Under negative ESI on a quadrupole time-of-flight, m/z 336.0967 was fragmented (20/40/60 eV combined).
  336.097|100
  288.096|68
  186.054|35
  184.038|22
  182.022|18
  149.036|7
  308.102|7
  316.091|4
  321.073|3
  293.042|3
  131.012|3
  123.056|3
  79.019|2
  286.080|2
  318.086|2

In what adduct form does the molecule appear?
[M-H]-
Formula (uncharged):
C16H14F3N3O2
Functional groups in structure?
amide, benzene ring, aryl fluoride
Please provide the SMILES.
Cc1n[nH]c(=O)c(C(=O)N2CCCc3c2cc(F)c(F)c3F)c1C
